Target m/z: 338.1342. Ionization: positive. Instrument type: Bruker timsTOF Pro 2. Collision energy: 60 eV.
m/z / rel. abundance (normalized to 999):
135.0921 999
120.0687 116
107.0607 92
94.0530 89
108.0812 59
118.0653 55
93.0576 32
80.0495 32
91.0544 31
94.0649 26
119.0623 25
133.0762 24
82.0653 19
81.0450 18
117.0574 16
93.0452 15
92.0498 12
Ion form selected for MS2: [M+H]+
What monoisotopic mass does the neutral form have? 337.1260
Give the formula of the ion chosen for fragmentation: C16H21FN3O2S+
State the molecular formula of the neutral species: C16H20FN3O2S
Give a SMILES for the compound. Cc1c(F)cccc1S(=O)(=O)N(C)Cc1cn2c(n1)CCCC2
